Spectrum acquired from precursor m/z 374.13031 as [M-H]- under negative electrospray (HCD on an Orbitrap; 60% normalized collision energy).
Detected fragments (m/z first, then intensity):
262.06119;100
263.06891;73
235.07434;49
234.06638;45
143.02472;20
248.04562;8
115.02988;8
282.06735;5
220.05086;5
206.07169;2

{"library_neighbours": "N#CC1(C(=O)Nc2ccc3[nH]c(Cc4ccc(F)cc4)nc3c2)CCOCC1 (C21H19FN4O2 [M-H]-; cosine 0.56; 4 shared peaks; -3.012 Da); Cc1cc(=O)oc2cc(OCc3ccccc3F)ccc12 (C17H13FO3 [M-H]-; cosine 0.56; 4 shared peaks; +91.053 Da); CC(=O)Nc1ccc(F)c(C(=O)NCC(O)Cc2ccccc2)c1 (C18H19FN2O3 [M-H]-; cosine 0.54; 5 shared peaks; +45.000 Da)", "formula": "C22H18FN3O2", "fragments": "263.06891 C15H9N3O2-; 262.06119 C15H8N3O2-; 248.04562 C14H6N3O2-; 234.06638 C14H8N3O-; 143.02472 C8H3N2O-", "groups": "phenol, aniline nitrogen, benzene ring, pyrimidine, aryl fluoride", "smiles": "c1cccc(COc2ccc3c(Nc4cc(O)c(C)cc4F)ncnc3c2)c1"}
